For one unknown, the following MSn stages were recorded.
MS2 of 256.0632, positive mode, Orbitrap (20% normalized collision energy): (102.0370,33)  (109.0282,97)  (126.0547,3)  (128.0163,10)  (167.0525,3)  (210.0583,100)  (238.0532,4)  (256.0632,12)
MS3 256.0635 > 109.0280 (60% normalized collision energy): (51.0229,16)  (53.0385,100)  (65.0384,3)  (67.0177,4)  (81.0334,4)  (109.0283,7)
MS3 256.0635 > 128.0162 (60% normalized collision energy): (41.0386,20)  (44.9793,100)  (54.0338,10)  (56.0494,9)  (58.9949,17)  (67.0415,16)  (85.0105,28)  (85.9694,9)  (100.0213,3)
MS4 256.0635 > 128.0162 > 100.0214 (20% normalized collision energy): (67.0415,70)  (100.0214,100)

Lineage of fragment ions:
C11H14NO4S+ -(C5H9NO2S)-> C6H5O2+
C11H14NO4S+ -(C6H8O3)-> C5H6NOS+ -(CO)-> C4H6NS+
1. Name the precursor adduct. [M+H]+
2. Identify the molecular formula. C11H13NO4S
3. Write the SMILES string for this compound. Cc1ccoc1C(=O)NC1(C(=O)O)CCSC1
